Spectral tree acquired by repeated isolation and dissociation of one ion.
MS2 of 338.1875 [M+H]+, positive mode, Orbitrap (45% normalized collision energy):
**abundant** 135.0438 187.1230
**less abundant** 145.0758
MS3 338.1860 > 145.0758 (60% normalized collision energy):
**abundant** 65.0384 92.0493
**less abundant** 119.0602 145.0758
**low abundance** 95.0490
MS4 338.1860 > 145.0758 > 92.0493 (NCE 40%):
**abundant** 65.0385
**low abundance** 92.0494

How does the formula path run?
C20H24N3O2+ -(C11H15NO2)-> C9H9N2+ -(C3H3N)-> C6H6N+
Elemental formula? C20H23N3O2. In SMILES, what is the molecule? c1ccc2c(c1)nc(CCNC(=O)c1ccccc1OC)n2CCC.
